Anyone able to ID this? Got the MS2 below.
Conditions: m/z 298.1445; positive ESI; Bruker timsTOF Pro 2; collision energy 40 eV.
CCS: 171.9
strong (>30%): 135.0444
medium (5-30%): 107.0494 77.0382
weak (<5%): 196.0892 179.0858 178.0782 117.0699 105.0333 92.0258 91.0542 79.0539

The [M+H]+ assignment implies a neutral mass of 298.1445 - 1.0073 = 297.1372 Da.
Got 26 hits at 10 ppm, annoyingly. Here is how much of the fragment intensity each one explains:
C11H19N7OS +0.1 ppm, 98%
C18H19NO3 +2.5 ppm, 100%
C12H20N5O2P +5.9 ppm, 100%
C11H16FN7O2 +7.6 ppm, 100%
C13H17F2N5O -9.7 ppm, 100%
Parsimony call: C18H19NO3 (+2.5 ppm, RDBE 10) beats C12H20N5O2P, which covers the fragments equally but needs more heteroatom kinds.
Assign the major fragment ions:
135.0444 C8H7O2+, loss of C10H13NO; methylenedioxybenzyl or methoxybenzoyl
107.0494 C7H7O+, loss of C11H13NO2
92.0258 C6H4O+, loss of C12H16NO2
77.0382 C6H5+, loss of C12H15NO3; phenyl
Assigned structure c1ccccc1C1CN(C(=O)c2ccc(OC)cc2)CCO1; molecular formula C18H19NO3.
